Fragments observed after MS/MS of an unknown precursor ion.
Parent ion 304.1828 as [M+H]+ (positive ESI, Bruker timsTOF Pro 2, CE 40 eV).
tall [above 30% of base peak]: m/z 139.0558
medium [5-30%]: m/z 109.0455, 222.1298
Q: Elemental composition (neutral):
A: C17H22FN3O
Q: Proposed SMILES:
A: COc1cccc(CN2CCCC(n3cc(C)cn3)C2)c1F
Q: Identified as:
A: 1-[(2-fluoro-3-methoxyphenyl)methyl]-3-(4-methyl-1H-pyrazol-1-yl)piperidine
